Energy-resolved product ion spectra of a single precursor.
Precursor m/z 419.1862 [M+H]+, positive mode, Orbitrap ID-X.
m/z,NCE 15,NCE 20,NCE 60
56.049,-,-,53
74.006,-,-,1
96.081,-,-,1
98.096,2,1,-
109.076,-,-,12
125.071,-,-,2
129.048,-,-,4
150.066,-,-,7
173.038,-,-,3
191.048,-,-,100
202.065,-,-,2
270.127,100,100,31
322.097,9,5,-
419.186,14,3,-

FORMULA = C19H26N6O3S
SMILES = CCn1cc(S(=O)(=O)N2CCC(COc3ccc4nc(C)cn4n3)CC2)nc1C
